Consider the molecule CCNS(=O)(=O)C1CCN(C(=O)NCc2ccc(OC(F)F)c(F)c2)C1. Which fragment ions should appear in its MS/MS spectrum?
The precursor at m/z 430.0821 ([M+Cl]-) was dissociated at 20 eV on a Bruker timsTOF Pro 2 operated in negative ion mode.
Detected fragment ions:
mass,Abund
177.071,100
179.067,2
364.103,3
394.105,44
430.084,9
Collision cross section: 190.6
